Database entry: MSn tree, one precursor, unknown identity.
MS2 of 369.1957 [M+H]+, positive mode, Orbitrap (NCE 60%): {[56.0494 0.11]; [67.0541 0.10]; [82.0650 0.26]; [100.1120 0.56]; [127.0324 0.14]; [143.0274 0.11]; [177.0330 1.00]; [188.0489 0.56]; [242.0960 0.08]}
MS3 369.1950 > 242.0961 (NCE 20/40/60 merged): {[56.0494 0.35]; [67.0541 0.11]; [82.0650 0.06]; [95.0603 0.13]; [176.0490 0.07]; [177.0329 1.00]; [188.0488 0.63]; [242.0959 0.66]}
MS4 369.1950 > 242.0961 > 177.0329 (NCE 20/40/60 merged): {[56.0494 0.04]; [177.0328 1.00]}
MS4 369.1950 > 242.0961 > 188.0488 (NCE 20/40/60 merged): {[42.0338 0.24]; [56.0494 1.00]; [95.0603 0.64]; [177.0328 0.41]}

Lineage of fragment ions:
C17H29N4O3S+ -(C7H13NO)-> C10H16N3O2S+ -(C4H6)-> C6H10N3O2S+
FORMULA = C17H28N4O3S
SMILES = CCn1cnc(S(=O)(=O)N2CCC(C(=O)N3CCC(C)CC3)CC2)c1
